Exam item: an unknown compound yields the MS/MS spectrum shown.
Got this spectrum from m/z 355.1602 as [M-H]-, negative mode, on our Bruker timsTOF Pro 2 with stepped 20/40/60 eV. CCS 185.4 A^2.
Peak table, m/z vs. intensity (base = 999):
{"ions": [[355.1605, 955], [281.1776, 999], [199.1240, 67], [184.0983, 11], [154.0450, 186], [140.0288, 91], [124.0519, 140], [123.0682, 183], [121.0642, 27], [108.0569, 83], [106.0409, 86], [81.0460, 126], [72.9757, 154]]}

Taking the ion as [M-H]-, the neutral mass is 355.1602 + 1.0073 = 356.1675 Da.
Against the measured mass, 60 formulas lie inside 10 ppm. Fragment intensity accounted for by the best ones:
C19H24N4OS +1.1 ppm, 100%
C16H25FN4O2S -2.1 ppm, 100%
C9H22F2N10OS +2.2 ppm, 100%
Tie-break: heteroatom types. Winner C19H24N4OS (+1.1 ppm, RDBE 10); runner-up C16H25FN4O2S needs more element kinds.
Fragments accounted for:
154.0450 C6H8N3S-, loss of C13H15NO
140.0288 C5H6N3S-, loss of C14H17NO
108.0569 C5H6N3-, loss of C14H17NOS
106.0409 C5H4N3-, loss of C14H19NOS
72.9757 C2HOS-, loss of C17H22N4
Compound: Cc1cc(N)nc(SCC(=O)NC(C)c2ccc3c(c2)CCCC3)n1; Formula: C19H24N4OS
